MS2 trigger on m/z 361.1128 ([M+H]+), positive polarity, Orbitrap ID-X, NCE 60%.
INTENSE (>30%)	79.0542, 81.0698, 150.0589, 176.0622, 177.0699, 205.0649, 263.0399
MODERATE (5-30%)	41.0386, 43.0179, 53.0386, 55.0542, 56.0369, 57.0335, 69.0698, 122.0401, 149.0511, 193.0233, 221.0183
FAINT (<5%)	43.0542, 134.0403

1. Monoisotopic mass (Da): 360.1056
2. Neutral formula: C17H17FN4O2S
3. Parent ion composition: C17H18FN4O2S+
4. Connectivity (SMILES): O=c1c2nnc(SCC3CCCOC3)n2ccn1-c1ccc(F)cc1
